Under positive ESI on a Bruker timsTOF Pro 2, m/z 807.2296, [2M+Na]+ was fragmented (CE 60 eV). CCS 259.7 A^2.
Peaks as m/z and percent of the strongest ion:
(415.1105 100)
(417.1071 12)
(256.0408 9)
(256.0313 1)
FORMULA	C22H20N2O3S
SMILES	O=C(O)C1CN(C(=O)Cc2csc(Cc3ccccc3)n2)Cc2ccccc21
